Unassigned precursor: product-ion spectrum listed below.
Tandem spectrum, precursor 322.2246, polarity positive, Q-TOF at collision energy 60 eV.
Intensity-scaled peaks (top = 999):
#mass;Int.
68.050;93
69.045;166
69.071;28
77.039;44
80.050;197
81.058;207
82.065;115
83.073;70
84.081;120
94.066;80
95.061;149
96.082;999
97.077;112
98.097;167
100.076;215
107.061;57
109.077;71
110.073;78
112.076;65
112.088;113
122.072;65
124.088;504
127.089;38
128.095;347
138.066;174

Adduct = [M+H]+
Fragments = 124.088 C6H10N3+, 100.076 C5H10NO+, 96.082 C6H10N+, 81.058 C5H7N+, 80.050 C5H6N+
Formula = C16H27N5O2
Groups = amide; tertiary amine; morpholine; pyrrolidine; pyrazole
Smiles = Cc1n[nH]c(C)c1NC(=O)CN1CC(C)C(N2CCOCC2)C1
